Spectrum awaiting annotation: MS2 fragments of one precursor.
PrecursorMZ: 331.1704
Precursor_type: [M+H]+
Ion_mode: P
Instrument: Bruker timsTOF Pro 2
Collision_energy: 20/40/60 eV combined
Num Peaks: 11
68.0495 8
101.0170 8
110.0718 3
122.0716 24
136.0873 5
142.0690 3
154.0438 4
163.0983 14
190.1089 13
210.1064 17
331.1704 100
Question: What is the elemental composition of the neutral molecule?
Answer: C16H22N6S
Question: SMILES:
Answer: C1CCC(c2nsc(N3CCn4c(nnc4C4CC4)C3)n2)CC1
Question: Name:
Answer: 3-cyclohexyl-5-{3-cyclopropyl-5H,6H,7H,8H-[1,2,4]triazolo[4,3-a]pyrazin-7-yl}-1,2,4-thiadiazole
